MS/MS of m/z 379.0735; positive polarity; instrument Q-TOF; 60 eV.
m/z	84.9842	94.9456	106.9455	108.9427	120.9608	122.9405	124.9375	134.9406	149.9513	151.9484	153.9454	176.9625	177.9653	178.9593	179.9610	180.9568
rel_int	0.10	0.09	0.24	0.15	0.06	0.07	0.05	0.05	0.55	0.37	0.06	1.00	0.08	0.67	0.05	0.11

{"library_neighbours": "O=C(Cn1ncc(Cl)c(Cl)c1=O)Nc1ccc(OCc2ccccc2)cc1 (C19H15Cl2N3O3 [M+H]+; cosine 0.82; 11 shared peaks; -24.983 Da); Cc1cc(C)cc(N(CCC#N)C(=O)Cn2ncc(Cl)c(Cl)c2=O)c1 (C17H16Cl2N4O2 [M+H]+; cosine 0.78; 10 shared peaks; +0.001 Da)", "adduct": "[M+H]+", "formula": "C17H16Cl2N4O2", "precursor_ion": "C17H17Cl2N4O2+", "smiles": "Cc1ccc(N(CCC#N)C(=O)Cn2ncc(Cl)c(Cl)c2=O)cc1C"}
